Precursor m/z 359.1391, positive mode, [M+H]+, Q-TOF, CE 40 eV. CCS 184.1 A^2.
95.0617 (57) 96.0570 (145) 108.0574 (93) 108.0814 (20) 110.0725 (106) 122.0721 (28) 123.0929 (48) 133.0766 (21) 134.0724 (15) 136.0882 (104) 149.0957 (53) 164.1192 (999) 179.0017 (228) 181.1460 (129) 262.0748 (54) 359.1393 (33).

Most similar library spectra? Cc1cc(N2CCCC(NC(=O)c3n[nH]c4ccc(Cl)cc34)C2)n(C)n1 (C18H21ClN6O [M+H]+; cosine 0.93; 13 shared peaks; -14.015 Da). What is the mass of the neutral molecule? 358.1309. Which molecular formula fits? C17H19ClN6O. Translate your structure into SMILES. Cn1nccc1N1CCCC(NC(=O)c2n[nH]c3ccc(Cl)cc23)C1.
